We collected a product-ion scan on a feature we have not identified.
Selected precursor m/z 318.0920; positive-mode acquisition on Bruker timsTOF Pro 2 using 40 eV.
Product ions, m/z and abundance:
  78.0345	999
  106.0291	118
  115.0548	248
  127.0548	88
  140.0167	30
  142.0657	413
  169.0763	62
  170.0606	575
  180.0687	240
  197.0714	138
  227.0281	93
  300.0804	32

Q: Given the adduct [M+H]+, what is the neutral mass? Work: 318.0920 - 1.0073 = 317.0847 Da.
Taking C15H15N3O3S from the 61 candidates at 10 ppm (+4.1 ppm error, RDBE 10).
Fragment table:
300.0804 C15H14N3O2S+, loss of water (H2O)
197.0714 C12H9N2O+, loss of C3H7NO2S
169.0763 C11H9N2+, loss of C4H7NO3S
106.0291 C6H4NO+, loss of C9H12N2O2S
78.0345 C5H4N+, loss of C10H12N2O3S
Substructures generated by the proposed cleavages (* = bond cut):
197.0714 *c1cccc(NC(=O)c2ccccn2)c1
106.0291 *C(=O)c1ccccn1
78.0345 *c1ccccn1
Everything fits c1cc(NC(=O)c2ccccn2)cc(S(=O)(=O)NC2CC2)c1, a C15H15N3O3S molecule.
